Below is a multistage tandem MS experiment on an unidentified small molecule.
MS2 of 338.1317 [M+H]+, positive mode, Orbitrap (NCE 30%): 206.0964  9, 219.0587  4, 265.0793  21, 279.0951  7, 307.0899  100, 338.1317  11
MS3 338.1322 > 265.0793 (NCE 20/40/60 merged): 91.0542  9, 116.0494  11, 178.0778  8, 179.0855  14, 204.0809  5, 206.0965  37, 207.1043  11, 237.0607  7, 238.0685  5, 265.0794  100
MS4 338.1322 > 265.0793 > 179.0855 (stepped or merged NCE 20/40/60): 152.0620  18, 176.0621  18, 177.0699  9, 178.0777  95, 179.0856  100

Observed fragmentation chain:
C19H20N3OS+ -(C3H7NO)-> C16H13N2S+
Q: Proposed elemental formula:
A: C19H19N3OS
Q: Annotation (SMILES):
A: CNC(=O)CSc1ncc(-c2ccccc2)n1-c1ccccc1C
